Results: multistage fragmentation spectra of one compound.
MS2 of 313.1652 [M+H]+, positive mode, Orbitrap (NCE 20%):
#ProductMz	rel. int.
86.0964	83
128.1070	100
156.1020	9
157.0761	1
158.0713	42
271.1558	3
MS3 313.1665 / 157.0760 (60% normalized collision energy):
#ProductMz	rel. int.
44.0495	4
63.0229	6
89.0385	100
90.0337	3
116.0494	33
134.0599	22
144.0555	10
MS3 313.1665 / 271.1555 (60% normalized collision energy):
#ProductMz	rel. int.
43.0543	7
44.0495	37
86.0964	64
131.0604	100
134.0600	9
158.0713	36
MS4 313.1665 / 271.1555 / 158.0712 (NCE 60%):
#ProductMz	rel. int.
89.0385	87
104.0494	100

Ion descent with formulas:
C17H21N4O2+, minus C2H2O gives C15H19N4O+, minus C6H11NO gives C9H8N3+
1. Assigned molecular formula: C17H20N4O2
2. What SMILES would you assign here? C(C)(=O)NC(CC(C)C)c1nc(-c2ccc3[nH]ccc3c2)no1
